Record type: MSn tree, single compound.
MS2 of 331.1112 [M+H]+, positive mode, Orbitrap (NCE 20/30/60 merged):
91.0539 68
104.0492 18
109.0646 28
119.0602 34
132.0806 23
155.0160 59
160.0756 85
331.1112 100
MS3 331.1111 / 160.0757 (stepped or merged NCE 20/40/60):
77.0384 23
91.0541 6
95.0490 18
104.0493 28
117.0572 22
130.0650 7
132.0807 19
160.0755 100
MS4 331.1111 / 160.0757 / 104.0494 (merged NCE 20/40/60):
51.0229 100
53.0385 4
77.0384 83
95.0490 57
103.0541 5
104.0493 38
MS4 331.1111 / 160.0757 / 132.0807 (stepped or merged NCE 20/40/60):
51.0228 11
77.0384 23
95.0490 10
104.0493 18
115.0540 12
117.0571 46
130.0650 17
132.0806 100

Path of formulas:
C17H19N2O3S+, minus C7H9NO2S gives C10H10NO+, minus C3H4O gives C7H6N+
C17H19N2O3S+, minus C7H9NO2S gives C10H10NO+, minus CO gives C9H10N+
- Molecular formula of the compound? C17H18N2O3S
- Structural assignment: Cc1ccc(S(=O)(=O)NC2CC(=O)N(c3ccccc3)C2)cc1
